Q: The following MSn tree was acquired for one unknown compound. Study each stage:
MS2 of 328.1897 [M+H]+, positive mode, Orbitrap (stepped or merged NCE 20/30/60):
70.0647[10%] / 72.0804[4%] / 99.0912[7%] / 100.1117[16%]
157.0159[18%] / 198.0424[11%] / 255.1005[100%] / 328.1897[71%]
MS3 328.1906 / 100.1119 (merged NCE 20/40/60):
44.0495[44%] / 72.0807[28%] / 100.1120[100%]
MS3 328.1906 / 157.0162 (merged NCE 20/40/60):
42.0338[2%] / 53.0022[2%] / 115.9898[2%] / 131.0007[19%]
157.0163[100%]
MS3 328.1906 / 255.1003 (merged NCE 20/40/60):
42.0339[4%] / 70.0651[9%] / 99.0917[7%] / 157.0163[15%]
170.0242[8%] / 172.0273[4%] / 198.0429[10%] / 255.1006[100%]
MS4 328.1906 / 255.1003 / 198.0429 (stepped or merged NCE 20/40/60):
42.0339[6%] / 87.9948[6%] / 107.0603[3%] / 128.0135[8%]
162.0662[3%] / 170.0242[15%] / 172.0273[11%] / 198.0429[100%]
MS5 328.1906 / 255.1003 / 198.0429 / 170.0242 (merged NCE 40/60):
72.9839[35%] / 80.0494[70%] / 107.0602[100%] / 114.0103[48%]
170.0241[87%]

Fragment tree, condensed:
C15H27ClN5O+, minus C9H13ClN4O gives C6H14N+
C15H27ClN5O+, minus C9H21N3 gives C6H6ClN2O+
C15H27ClN5O+, minus C4H11N gives C11H16ClN4O+, minus C3H7N gives C8H9ClN3O+, minus CH2N gives C7H7ClN2O+
Which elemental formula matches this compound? C15H26ClN5O
Structure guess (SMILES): CCN(CC)CCn1ncc(N2CCN(C)CC2)c(Cl)c1=O
What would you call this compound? 4-chloro-2-[2-(diethylamino)ethyl]-5-(4-methyl-1-piperazinyl)-3(2H)-pyridazinone
